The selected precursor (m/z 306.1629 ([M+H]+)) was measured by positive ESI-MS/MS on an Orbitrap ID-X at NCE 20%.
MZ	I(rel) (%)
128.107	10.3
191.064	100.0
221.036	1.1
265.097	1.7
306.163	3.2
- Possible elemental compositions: C14H25FNO3P (0.0 ppm), C13H21F2N3O3 (+1.7 ppm), C16H23N3OS (-1.8 ppm), C10H22F3N3O4 (-2.0 ppm), C11H23F4N3S (+2.4 ppm); 10 CHNOPSFCl formulas within 5 ppm
- Molecular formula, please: C16H23N3OS
- Major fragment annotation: 191.064 C10H11N2S+; 128.107 C7H14NO+
- Groups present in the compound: secondary amine; thiophene; pyrimidine
- Top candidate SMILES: Cc1nc(C)c2c(C)c(CNCC3CCCCO3)sc2n1
